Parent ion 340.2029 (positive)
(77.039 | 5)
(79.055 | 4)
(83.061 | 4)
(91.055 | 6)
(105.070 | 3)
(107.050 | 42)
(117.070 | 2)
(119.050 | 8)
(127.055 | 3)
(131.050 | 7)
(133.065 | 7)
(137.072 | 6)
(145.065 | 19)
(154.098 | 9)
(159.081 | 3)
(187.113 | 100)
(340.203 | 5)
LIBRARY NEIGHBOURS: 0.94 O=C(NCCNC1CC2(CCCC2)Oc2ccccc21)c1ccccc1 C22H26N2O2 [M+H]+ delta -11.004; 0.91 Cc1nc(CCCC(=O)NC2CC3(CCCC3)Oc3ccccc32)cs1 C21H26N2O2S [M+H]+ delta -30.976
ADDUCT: [M+H]+
NEUTRAL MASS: 339.1947
FORMULA: C20H25N3O2
PRECURSOR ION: C20H26N3O2+
FRAGMENTS: 187.113 C13H15O+; 145.065 C10H9O+; 107.050 C7H7O+
DIAGNOSTIC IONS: 91.055 = benzyl/tropylium; 77.039 = phenyl
SMILES: Cc1cnn(CCC(=O)NC2CC3(CCCC3)Oc3ccccc32)c1
INSTRUMENT: Bruker timsTOF Pro 2
COLLISION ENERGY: stepped 20/40/60 eV
CCS: 190.8
